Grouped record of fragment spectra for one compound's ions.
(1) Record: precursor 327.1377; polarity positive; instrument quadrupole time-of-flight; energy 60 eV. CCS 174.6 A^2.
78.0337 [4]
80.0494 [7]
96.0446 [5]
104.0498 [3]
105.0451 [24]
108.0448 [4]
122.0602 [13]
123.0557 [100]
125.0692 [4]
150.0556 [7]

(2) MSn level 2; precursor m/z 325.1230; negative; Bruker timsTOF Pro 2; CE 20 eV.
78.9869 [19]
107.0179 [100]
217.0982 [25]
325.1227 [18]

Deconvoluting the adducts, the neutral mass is 326.1304 from 327.1377 as [M+H]+, 326.1303 from 325.1230 as [M-H]-.
Question: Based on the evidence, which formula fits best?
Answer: C15H22N2O4S
Question: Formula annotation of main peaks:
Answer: from the [M-H]- precursor, 217.0982 C12H13N2O2-; 107.0179 C3H7O2S-; 78.9869 CH3O2S-
Question: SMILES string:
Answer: CC(C(=O)NCc1ccnc(OC2CCCC2)c1)S(C)(=O)=O
